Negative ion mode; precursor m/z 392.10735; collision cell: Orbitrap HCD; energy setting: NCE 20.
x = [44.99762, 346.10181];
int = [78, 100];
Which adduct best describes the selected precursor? [M+HCOO]-. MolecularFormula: C20H17N3OS. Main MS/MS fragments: 346.10181 C20H16N3OS-. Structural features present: amide; benzene ring; imidazole; thiazole. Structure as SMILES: Cc1ccc(C(=O)Nc2cccc(-c3cn4ccsc4n3)c2)cc1C.
